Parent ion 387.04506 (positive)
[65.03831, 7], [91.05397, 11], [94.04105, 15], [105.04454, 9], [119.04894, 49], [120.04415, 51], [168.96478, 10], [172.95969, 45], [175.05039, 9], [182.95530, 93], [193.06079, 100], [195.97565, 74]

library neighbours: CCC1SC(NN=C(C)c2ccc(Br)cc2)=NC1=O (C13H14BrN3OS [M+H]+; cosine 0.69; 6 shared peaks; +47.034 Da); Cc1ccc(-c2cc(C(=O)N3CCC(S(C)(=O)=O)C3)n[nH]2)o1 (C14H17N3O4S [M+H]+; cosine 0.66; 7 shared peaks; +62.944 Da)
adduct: [M+H]+
formula: C17H15BrN4O2
fragments: 195.97565 C8H7BrN+, 175.05039 C9H7N2O2+, 105.04454 C6H5N2+, 65.03831 C5H5+
smiles: C(=O)(NN=C(C)c1ccc(Br)cc1)c1cc(-c2ccc(C)o2)[nH]n1
instrument: Orbitrap ID-X
collision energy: 60% (normalized)
